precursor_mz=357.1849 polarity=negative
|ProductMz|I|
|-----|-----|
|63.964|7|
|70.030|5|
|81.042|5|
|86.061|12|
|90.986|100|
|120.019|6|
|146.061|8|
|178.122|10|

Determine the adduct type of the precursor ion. [M-H]-
Which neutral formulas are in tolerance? C17H30N2O4S (-1.3 ppm), C13H23F5N6 (+4.9 ppm), C17H27FN2O5 (+5.0 ppm), C18H26N6S (-5.0 ppm), C13H30N2O9 (-8.2 ppm); 53 CHNOPSFCl formulas within 10 ppm
What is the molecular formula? C17H30N2O4S
Inferred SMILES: C1(CNC(=O)C2CCCS2(=O)=O)CCC(CNC(=O)CCC)CC1
Instrument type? Bruker timsTOF Pro 2
Collision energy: 60 eV
Collision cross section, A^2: 191.2
